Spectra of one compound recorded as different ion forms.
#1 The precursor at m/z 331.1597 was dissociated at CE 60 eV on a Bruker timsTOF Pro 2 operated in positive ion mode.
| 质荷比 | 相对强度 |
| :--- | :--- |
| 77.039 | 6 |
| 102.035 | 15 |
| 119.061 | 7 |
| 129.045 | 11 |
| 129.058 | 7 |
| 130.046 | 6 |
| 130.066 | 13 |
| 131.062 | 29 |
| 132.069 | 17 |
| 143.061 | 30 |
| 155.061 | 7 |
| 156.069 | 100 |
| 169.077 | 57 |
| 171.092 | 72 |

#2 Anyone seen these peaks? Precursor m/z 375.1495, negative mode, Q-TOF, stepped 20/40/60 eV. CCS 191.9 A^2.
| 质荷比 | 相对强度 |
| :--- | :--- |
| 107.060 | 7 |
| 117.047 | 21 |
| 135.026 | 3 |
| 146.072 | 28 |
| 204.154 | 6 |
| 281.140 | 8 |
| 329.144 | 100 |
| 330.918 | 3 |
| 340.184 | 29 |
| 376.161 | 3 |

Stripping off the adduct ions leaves 330.1524 from 331.1597 as [M+H]+, 330.1513 from 375.1495 as [M+HCOO]-.
FORMULA: C17H22N4OS
FRAGMENTS: from the [M+HCOO]- precursor, 329.144 C17H21N4OS-, 281.140 C16H17N4O-, 146.072 C8H8N3-, 117.047 C7H5N2-, 107.060 C6H7N2-
SMILES: CSC1(CNC(=O)NCc2nc3ccccc3n2C2CC2)CC1
